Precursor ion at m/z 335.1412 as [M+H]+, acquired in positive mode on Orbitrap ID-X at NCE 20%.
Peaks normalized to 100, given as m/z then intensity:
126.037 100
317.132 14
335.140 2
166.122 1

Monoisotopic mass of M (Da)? 334.1351. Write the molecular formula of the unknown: C17H22N2O3S. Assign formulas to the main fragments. 126.037 C6H8NS+. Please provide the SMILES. CCCCOc1ccc(NC(=O)NCC(O)c2cccs2)cc1.
